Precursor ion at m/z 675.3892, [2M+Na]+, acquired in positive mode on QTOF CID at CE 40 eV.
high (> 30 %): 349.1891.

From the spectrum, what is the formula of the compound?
C20H26N2O2
